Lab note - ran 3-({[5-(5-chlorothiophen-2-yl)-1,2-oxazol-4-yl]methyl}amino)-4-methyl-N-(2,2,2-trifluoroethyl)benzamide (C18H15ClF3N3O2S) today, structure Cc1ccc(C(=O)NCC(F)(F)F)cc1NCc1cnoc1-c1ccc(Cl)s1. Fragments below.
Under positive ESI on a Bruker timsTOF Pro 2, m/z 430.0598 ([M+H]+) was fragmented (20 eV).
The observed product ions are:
Large (>30%): m/z 331.0305
Medium (5-30%): m/z 108.0798, 197.9791, 233.0926, 430.0584
Small (<5%): m/z 80.0129, 108.0830, 260.1208, 333.1242
